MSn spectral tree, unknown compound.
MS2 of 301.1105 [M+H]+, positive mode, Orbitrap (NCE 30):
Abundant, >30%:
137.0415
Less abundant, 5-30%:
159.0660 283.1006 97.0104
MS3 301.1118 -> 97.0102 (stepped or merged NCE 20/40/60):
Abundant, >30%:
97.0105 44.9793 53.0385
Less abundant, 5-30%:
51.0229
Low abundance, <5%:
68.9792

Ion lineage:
C15H17N4OS+ -(C10H12N4O)-> C5H5S+
Predicted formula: C15H16N4OS
Structure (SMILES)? CC(O)(CNc1ncnc2cnccc12)Cc1ccsc1
